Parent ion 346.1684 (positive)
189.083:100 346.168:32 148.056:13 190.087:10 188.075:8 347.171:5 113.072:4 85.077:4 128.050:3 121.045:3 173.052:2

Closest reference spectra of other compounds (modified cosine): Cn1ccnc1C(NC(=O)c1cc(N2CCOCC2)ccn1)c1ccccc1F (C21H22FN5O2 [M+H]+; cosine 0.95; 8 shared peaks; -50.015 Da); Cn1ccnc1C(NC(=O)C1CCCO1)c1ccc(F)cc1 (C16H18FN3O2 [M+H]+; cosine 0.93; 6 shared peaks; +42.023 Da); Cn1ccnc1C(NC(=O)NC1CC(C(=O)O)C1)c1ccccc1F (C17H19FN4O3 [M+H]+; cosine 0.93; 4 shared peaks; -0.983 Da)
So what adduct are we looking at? [M+H]+
Monoisotopic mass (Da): 345.1601
Formula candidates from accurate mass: C11H26Cl2FN7 (+0.1 ppm), C12H23F4N5S (+0.3 ppm), C17H20FN5O2 (+3.0 ppm), C11H22F3N5O4 (-3.7 ppm), C10H25FN5O5P (+9.8 ppm); 47 CHNOPSFCl formulas within 10 ppm
Based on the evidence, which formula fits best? C17H20FN5O2
Label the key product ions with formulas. 189.083 C11H10FN2+; 188.075 C11H9FN2+; 148.056 C9H7FN+
Identify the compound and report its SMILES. Cn1ccnc1C(NC(=O)CN1CCNC(=O)C1)c1ccc(F)cc1
Instrument: Bruker timsTOF Pro 2
CE: stepped 20/40/60 eV
CCS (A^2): 177.0
